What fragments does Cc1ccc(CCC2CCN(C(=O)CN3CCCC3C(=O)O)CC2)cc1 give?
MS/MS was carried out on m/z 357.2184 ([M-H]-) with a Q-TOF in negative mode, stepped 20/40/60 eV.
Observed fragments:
High (over 30%): [126.055 / 357.216]
Mid (5 to 30%): [82.029 / 154.051]
Low (up to 5%): [110.061]
CCS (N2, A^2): 207.1
